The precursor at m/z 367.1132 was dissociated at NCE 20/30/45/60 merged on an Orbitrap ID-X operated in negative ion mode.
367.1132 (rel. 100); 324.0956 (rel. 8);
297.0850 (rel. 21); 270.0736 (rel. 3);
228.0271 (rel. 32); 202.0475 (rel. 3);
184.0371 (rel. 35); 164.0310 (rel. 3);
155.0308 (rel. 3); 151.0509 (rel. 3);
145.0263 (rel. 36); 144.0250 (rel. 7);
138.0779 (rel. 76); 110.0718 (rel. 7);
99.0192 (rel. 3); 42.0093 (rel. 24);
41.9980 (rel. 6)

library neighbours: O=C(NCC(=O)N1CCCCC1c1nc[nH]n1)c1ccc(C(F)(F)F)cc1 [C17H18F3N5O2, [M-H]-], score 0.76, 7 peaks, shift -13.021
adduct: [M-H]-
neutral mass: 368.1209
candidate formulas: C16H23ClF2O5 (+0.7 ppm), C15H15F3N6O2 (-1.0 ppm), C11H24Cl2F2N4O3 (+3.1 ppm), C11H25N6O2PS2 (-3.6 ppm); 62 CHNOPSFCl formulas within 5 ppm
formula: C15H15F3N6O2
precursor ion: C15H14F3N6O2-
fragments: 297.0850 C14H12F3N2O2-, 184.0371 C9H5F3N-, 151.0509 C7H7N2O2-, 138.0779 C5H8N5-, 110.0718 C5H8N3-, 99.0192 C3H3N2O2-, 41.9980 CNO-
diagnostic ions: 41.9980 = cyanate
smiles: O=C(NCC(=O)N1CCCC1c1nn[nH]n1)c1ccc(C(F)(F)F)cc1
